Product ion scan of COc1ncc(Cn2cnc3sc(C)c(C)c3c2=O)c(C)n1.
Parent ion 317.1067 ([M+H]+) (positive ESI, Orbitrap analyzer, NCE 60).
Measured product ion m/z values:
[
m/z=137.0707 | i=100,
m/z=81.0570 | i=53,
m/z=82.0648 | i=41,
m/z=109.0757 | i=32,
m/z=80.0492 | i=31,
m/z=181.0430 | i=26,
m/z=42.0337 | i=19,
m/z=53.0384 | i=19,
m/z=68.0491 | i=18,
m/z=94.0648 | i=18,
m/z=108.0441 | i=12,
m/z=95.0600 | i=12,
m/z=96.0441 | i=11,
m/z=163.0323 | i=10,
m/z=67.0539 | i=9,
m/z=122.0472 | i=7
]
